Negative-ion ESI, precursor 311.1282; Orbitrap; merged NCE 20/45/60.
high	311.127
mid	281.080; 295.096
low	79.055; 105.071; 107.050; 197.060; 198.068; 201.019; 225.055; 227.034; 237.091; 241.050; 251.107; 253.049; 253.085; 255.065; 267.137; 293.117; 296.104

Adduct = [M-H]-
Neutral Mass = 312.1362
Formula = C19H20O4
Class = Phenylpropanoids and polyketides > Coumarins and derivatives > Pyranocoumarins
Smiles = C=CC(C)(C)c1c2c(c(O)c3ccc(=O)oc13)C=CC(C)(C)O2
Name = nor-Dentatin
